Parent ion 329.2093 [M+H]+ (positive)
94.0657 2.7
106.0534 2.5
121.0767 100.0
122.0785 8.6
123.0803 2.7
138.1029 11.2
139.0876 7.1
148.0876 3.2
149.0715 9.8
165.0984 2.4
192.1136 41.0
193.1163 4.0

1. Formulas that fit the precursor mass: C17H24N6O (+2.6 ppm), C22H26F2 (+5.4 ppm), C21H28O3 (-5.5 ppm), C16H31F3OS (-8.4 ppm); 25 CHNOPSFCl formulas within 10 ppm
2. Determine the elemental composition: C17H24N6O
3. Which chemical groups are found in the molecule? amide; pyridine
4. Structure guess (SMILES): CC(C)c1nnc2n1CCN(C(=O)c1cc(N(C)C)ccn1)C2C
5. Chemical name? N,N-dimethyl-2-[8-methyl-3-(propan-2-yl)-5H,6H,7H,8H-[1,2,4]triazolo[4,3-a]pyrazine-7-carbonyl]pyridin-4-amine
6. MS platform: Bruker timsTOF Pro 2
7. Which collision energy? 40 eV
8. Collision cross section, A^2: 185.3
